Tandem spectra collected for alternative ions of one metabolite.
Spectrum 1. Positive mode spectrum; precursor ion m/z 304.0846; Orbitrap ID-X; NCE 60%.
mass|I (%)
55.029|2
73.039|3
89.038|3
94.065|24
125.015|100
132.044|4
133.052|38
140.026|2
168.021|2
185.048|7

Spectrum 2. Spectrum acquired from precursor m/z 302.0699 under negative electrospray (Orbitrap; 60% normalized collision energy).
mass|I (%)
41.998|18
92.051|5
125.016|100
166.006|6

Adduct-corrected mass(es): 303.0773 from 304.0846 as [M+H]+, 303.0772 from 302.0699 as [M-H]-.
Question: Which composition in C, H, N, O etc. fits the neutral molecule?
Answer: C15H14ClN3O2
Question: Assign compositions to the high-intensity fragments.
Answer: from the [M-H]- precursor, 166.006 C8H5ClNO-, 125.016 C7H6Cl-, 92.051 C6H6N-, 41.998 CNO-
Question: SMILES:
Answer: O=C(Cc1ccccc1Cl)NNC(=O)Nc1ccccc1
